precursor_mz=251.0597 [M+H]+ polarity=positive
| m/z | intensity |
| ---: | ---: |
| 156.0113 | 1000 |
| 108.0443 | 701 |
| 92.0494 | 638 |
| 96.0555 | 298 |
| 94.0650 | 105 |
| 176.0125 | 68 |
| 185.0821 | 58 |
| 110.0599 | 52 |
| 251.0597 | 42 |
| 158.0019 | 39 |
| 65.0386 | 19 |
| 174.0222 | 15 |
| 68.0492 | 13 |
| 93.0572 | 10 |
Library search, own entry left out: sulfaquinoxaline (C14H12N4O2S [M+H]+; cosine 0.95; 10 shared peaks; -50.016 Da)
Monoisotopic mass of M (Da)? 250.0524
Molecular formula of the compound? C10H10N4O2S
Annotated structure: c1cc(S(=O)(=O)Nc2ncccn2)ccc1N
Exam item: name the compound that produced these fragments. sulfadiazine
Instrument: Orbitrap ID-X
Which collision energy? NCE 30
